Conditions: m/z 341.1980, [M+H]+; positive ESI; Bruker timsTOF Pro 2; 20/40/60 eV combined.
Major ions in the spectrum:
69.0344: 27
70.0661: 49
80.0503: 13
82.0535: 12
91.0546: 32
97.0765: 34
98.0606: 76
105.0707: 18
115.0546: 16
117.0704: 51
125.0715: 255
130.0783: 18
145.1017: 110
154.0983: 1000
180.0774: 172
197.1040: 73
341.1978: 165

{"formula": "C19H24N4O2", "smiles": "Cc1noc(C2CCN(C(=O)NC3CCc4ccccc4CC3)C2)n1"}
